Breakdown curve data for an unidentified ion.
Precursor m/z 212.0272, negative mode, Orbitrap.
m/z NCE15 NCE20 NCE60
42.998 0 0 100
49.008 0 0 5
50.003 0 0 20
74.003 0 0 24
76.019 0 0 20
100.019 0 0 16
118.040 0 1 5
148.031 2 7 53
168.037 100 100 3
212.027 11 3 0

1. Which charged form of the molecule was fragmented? [M-H]-
2. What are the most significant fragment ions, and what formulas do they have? 168.037 C7H4F2N3-; 148.031 C7H3FN3-
3. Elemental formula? C8H5F2N3O2
4. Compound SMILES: O=C(O)c1ccc2nnc(C(F)F)n2c1
